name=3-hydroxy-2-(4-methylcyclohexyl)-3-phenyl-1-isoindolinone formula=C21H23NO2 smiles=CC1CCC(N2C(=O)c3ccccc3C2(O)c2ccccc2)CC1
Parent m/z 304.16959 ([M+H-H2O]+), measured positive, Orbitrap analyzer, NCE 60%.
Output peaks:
55.05394, 22.5 [C4H7+]; 130.02829, 100.0 [C8H4NO+]; 208.07555, 65.4 [C14H10NO+]
